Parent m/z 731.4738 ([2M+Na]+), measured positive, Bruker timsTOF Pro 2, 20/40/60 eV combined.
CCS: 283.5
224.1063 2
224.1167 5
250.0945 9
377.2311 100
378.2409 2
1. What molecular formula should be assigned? C21H30N4O
2. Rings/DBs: 9
3. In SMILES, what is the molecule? CCC1CCC(NC(=O)NCCc2nccn2Cc2ccccc2)CC1
